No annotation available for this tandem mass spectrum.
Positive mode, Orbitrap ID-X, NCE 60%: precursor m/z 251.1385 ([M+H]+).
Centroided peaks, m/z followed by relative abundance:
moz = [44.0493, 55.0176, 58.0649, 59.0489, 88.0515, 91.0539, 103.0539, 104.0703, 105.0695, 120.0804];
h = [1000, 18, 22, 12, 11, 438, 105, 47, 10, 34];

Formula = C13H18N2O3
Groups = ester, amide, methoxy, primary amine, benzene ring
Smiles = COC(=O)C(C)NC(=O)C(CN)c1ccccc1
